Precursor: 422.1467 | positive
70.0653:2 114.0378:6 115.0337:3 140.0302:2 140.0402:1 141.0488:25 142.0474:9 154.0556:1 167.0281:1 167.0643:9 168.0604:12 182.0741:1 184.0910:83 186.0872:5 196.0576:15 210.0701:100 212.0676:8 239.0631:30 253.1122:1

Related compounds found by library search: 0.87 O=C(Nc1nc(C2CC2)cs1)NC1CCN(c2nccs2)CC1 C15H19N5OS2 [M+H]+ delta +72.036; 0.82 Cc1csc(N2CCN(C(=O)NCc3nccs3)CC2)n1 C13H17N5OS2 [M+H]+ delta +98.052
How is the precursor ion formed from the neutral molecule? [M+H]+
Formula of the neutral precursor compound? C19H21F2N5O2S
Neutral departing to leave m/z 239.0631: C8H13N3S
What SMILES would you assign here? Cc1csc(N2CCN(C(=O)NC3CCN(c4c(F)cccc4F)C3=O)CC2)n1
MS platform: Bruker timsTOF Pro 2
CE: 40 eV
CCS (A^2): 186.7
